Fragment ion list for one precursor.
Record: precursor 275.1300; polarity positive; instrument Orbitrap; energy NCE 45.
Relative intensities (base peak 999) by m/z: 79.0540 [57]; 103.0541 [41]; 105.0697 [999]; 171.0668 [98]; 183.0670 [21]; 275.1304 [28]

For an [M+H]+ ion, the uncharged species has mass 275.1300 - 1.0073 = 274.1227 Da.
Q: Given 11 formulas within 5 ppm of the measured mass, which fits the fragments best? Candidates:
C14H15FN4O -1.0 ppm, 100%
C17H14N4 +3.2 ppm, 100%
C7H12F2N10 +4.7 ppm, 100%
Result: C17H14N4 (+3.2 ppm, RDBE 13). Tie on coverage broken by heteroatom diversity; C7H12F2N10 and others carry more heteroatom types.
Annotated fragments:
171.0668 C9H7N4+, loss of C8H8
105.0697 C8H9+, loss of C9H6N4
103.0541 C8H7+, loss of C9H8N4
79.0540 C6H7+, loss of C11H8N4
Substructure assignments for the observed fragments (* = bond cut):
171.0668 *Nc1ncnc2ccc(C#N)cc12
105.0697 *CCc1ccccc1
103.0541 *CCc1ccccc1
79.0540 *c1ccccc1
Conclusion: Senexin A, C17H14N4, C(Cc1ccccc1)Nc1ncnc2ccc(C#N)cc12.
Positional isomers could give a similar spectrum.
